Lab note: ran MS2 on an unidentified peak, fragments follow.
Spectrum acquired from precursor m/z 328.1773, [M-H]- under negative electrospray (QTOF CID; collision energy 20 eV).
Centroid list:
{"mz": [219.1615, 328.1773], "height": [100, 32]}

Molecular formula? C17H23N5O2
Deduced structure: CC(C)c1n[nH]c(C2CN(C(=O)Cc3ccon3)CC2C2CC2)n1
